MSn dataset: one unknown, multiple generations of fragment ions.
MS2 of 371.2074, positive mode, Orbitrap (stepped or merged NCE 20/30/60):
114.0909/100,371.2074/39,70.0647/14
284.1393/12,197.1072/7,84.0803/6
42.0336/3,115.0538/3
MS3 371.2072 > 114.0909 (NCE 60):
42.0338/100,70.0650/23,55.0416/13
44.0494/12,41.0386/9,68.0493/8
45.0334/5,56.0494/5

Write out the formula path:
C20H27N4O3+ -(C14H15N3O2)-> C6H12NO+
Which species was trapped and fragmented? [M+H]+
Composition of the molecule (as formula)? C20H26N4O3
In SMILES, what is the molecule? Cn1cc(C2CN(C(=O)OCCN3CCOCC3)Cc3ccccc32)cn1
